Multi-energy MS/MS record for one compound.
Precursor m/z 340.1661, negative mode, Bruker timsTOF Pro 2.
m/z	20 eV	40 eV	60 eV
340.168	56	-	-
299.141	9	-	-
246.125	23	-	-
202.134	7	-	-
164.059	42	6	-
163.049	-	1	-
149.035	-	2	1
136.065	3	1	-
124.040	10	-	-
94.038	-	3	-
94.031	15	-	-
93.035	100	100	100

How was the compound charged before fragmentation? [M-H]-. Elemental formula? C19H23N3O3. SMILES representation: Cc1noc(C2CC2)c1NC(=O)N1CCC(Oc2ccccc2)CC1. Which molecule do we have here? N-(5-cyclopropyl-3-methyl-1,2-oxazol-4-yl)-4-phenoxypiperidine-1-carboxamide.
